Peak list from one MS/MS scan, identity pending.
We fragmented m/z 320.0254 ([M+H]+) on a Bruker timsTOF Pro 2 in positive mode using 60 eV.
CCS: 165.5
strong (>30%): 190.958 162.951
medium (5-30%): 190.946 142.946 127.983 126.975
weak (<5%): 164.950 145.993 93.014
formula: C13H12Cl2FNO3
name: 1-(2,4-dichloro-5-fluorobenzoyl)-3-methylpyrrolidine-3-carboxylic acid
smiles: CC1(C(=O)O)CCN(C(=O)c2cc(F)c(Cl)cc2Cl)C1
